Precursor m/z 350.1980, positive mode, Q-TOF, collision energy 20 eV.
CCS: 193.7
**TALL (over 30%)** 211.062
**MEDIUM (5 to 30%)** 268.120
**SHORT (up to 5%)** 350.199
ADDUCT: [M+H]+
CANDIDATE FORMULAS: C20H23N5O (+1.3 ppm), C9H26ClF2N9O (-2.8 ppm), C19H27NO5 (+5.2 ppm), C9H25F2N7O5 (+6.3 ppm), C17H27N5OS (-8.3 ppm); 30 CHNOPSFCl formulas within 10 ppm
FORMULA: C20H23N5O
GROUPS: amide; nitrile; benzene ring; pyrazole
SMILES: N#Cc1cnn(-c2ccc(C(=O)N(C3CCCCC3)C3CC3)cc2)c1N
